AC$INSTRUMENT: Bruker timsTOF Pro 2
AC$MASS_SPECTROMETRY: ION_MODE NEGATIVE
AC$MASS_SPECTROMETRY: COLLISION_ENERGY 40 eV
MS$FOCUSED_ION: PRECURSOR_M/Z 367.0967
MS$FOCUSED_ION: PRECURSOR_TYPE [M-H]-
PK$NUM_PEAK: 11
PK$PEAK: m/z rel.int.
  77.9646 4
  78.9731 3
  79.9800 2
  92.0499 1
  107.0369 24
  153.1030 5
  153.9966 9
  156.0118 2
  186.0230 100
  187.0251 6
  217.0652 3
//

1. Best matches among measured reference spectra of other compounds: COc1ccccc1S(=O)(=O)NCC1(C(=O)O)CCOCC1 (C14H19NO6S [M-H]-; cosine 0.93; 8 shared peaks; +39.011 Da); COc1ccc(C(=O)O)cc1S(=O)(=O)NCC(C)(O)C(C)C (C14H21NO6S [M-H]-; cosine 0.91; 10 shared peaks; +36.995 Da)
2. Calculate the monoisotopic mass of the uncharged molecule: 368.1042
3. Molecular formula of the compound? C16H20N2O6S
4. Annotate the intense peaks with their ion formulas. 186.0230 C7H8NO3S-; 153.9966 C6H4NO2S-; 153.1030 C8H13N2O-
5. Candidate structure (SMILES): CCC(NS(=O)(=O)c1ccc(C(=O)O)cc1OC)c1c(C)noc1C
